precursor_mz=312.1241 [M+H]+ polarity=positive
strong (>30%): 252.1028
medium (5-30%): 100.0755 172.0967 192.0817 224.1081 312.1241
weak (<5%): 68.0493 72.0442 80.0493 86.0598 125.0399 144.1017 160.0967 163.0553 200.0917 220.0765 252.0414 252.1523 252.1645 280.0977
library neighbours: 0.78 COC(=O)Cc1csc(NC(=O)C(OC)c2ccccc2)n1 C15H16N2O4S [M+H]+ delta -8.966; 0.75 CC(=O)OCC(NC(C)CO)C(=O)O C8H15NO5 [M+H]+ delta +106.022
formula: C15H18FNO5
precursor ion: C15H19FNO5+
fragments: 252.1028 C13H15FNO3+; 224.1081 C12H15FNO2+; 192.0817 C11H11FNO+; 172.0967 C8H14NO3+; 100.0755 C5H10NO+
smiles: c1cc(OCC(=O)N2CC(OC)CC2C(=O)OC)ccc1F
instrument: Orbitrap ID-X
collision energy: 20% (normalized)
